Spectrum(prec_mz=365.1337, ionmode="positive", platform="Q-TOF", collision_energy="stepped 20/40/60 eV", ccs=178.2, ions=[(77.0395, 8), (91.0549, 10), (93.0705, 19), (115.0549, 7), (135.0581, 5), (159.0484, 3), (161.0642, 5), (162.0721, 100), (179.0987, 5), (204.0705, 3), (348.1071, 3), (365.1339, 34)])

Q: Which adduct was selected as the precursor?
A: [M+H]+
Q: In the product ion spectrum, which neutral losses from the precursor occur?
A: H3N (ammonia) to 348.1071
Q: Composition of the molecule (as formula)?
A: C18H21FN2O3S
Q: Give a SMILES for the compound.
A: O=C(NCCc1c[nH]c2cc(F)ccc12)C1CC12CCS(=O)(=O)CC2
Q: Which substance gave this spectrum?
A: N-[2-(6-fluoro-1H-indol-3-yl)ethyl]-6,6-dioxo-6lambda6-thiaspiro[2.5]octane-1-carboxamide
